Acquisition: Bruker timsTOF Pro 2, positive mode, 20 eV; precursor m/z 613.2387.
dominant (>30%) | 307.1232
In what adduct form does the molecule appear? [2M+H]+
Predicted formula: C14H18N4O2S
Identify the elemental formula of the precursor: C28H37N8O4S2+
